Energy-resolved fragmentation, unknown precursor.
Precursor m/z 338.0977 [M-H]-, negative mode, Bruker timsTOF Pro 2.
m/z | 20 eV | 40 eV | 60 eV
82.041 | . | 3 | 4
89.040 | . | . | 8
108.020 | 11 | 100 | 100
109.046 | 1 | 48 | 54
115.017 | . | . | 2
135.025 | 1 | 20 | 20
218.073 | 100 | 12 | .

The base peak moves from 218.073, C11H9FN3O-, at the lowest energy to 108.020, C4H2N3O-, at the highest.
FRAGMENTS	218.073 C11H9FN3O-, 135.025 C8H4FO-, 109.046 C7H6F-, 108.020 C4H2N3O-
FORMULA	C15H18FN3O3S
SMILES	c1(F)cccc(CC(=O)Nc2ccn(CCS(=O)(=O)CC)n2)c1
